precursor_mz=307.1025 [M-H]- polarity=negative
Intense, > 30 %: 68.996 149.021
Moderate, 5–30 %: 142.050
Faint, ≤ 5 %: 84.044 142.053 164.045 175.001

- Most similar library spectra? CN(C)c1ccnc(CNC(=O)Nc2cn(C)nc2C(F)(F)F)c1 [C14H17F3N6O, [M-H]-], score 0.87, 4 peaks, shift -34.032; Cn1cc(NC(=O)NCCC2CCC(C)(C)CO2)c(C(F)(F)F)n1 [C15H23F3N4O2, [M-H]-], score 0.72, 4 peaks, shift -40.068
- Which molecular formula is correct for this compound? C11H15F3N4O3
- Peak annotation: 68.996 CF3-
- Which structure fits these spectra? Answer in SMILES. Cn1cc(NC(=O)NC2(CO)CCOC2)c(C(F)(F)F)n1
- Instrument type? Bruker timsTOF Pro 2
- Energy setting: 60 eV
- CCS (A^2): 168.2
